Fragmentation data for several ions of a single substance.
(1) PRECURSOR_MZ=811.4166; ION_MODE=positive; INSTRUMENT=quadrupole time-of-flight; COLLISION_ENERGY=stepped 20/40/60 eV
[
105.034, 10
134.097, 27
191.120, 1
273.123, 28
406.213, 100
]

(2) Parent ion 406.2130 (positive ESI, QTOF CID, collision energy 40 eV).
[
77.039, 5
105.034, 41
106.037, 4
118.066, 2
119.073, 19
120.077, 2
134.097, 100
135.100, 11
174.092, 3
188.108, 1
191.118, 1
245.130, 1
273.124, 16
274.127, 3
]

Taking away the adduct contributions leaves 405.2047 from 811.4166 as [2M+H]+; 405.2057 from 406.2130 as [M+H]+.
Formula: C24H27N3O3
Fragments: from the [M+H]+ precursor, 273.124 C15H17N2O3+, 134.097 C9H12N+, 119.073 C8H9N+, 105.034 C7H5O+, 77.039 C6H5+
Smiles: c1cccc(C(=O)N2CCN(C(=O)C3CC(=O)N(c4ccccc4CC)C3)CC2)c1
